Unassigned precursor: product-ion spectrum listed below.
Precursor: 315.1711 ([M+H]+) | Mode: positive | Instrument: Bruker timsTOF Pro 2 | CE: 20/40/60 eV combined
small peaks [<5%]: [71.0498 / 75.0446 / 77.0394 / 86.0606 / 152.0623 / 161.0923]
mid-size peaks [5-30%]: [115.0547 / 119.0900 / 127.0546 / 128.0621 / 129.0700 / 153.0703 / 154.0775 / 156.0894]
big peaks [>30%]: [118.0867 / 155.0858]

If [M+H]+ is correct, the neutral compound is 315.1711 - 1.0073 = 314.1638 Da.
10 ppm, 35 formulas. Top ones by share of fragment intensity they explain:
C18H22N2O3 +2.5 ppm, 97%
C8H20F2N8O3 +3.8 ppm, 90%
C11H19FN8O2 +7.4 ppm, 95%
Candidate C18H22N2O3 preferred (+2.5 ppm, RDBE 9); candidates such as C11H19FN8O2 achieve the same coverage only with more heteroatom kinds.
Proposed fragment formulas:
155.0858 C12H11+, loss of C6H12N2O3
154.0775 C12H10+, loss of C6H13N2O3
153.0703 C12H9+, loss of C6H14N2O3
127.0546 C10H7+, loss of C8H16N2O3
118.0867 C5H12NO2+, loss of C13H11NO
The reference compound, COC1COCC1NC(=O)NC(C)c1cccc2ccccc12, has the formula C18H22N2O3.
